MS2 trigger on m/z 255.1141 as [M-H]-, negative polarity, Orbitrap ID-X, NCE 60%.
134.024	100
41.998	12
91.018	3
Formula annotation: C15H16N2O2. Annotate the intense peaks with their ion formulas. 134.024 C7H4NO2-, 91.018 C6H3O-, 41.998 CNO-. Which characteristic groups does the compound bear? amide; benzene ring; pyridine. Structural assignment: CCC(=O)Nc1cccc(OCc2cccnc2)c1.
